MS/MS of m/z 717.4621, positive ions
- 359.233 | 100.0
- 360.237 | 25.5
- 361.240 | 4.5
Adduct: [2M+H]+
Formula: C21H30N2O3
Rdbe: 8
Groups: amide, alcohol, benzene ring, piperidine
Smiles: O=C(c1ccccc1)N1CCC(C(=O)N2CCC(CCCO)CC2)CC1
Instrument: Bruker timsTOF Pro 2
Collision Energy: 40 eV
